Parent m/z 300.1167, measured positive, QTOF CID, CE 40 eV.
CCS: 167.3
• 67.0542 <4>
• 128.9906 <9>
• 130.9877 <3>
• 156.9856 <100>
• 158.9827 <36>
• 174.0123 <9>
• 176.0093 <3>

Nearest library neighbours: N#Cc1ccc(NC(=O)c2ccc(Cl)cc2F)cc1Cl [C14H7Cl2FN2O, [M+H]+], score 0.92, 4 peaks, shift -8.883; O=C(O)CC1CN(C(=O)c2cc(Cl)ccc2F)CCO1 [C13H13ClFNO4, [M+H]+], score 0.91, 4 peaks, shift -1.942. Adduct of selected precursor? [M+H]+. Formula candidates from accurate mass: C15H19ClFNO2 (+2.0 ppm), C13H18FN3O2S (-3.2 ppm), C11H17F4N3S (+5.0 ppm), C12H23ClFNO2S (-9.3 ppm); 31 CHNOPSFCl formulas within 10 ppm. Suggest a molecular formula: C15H19ClFNO2. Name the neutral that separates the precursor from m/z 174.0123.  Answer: C8H14O. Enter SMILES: O=C(NC(CO)CC1CCCC1)c1c(F)cccc1Cl.
